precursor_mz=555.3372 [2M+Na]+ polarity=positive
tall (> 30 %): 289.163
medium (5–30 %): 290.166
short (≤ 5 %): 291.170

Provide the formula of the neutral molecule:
C13H22N4O2
Instrument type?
Bruker timsTOF Pro 2
CE:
20 eV
CCS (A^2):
232.5
